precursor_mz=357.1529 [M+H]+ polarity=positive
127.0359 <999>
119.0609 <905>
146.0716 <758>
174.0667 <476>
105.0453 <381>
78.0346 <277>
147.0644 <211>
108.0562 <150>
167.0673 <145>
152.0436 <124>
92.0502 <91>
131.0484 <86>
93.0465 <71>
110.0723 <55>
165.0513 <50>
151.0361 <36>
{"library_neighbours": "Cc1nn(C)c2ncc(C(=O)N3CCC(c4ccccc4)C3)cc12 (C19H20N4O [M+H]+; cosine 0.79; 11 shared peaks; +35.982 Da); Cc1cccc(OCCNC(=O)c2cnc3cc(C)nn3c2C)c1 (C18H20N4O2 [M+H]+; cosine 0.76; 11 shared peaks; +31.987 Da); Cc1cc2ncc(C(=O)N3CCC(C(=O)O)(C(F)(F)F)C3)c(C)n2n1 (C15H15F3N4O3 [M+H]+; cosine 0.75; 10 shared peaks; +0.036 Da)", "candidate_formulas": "C16H19F3N4O2 (-1.1 ppm), C19H18F2N4O (+2.1 ppm), C11H25FN6O2S2 (-2.3 ppm), C19H21FN4S (-4.1 ppm), C10H22ClFN8O3 (-8.8 ppm); 75 CHNOPSFCl formulas within 10 ppm", "formula": "C19H18F2N4O", "smiles": "Cc1cc2ncc(C(=O)N3CC(Cc4ccc(F)c(F)c4)C3)c(C)n2n1", "name": "3-[(3,4-difluorophenyl)methyl]-1-{2,7-dimethylpyrazolo[1,5-a]pyrimidine-6-carbonyl}azetidine", "instrument": "Bruker timsTOF Pro 2", "collision_energy": "60 eV", "ccs": "180.2"}
